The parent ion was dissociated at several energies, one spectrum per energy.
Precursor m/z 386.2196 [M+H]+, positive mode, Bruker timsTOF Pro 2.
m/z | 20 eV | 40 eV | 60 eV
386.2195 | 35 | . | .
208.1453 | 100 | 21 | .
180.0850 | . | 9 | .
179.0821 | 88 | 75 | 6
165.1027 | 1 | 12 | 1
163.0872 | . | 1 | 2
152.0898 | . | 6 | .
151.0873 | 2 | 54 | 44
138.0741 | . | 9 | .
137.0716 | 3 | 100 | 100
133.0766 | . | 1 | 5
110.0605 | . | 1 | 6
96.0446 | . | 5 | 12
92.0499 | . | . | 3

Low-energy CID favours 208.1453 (C11H18N3O+), whereas high-energy CID favours 137.0716 (C7H9N2O+).
{"fragments": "208.1453 C11H18N3O+, 179.0821 C9H11N2O2+, 165.1027 C9H13N2O+, 151.0873 C8H11N2O+, 137.0716 C7H9N2O+, 96.0446 C5H6NO+", "formula": "C20H27N5O3", "smiles": "CCOc1cccc(N2CCN(C(=O)CCc3c(C)nc(C)[nH]c3=O)CC2)n1"}
